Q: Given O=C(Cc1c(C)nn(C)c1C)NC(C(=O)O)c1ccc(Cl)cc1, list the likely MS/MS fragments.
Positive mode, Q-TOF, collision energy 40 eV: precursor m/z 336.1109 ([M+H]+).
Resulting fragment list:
abundant (>30%): 123.0923 [C7H11N2+]
less abundant (5-30%): 125.0159 [C7H6Cl+], 151.0869 [C8H11N2O+], 168.1140 [C8H14N3O+], 169.0980
low abundance (<5%): 82.0653, 113.0154 [C6H6Cl+], 140.0263 [C7H7ClN+], 141.0106 [C7H6ClO+], 290.1051 [C15H17ClN3O+]
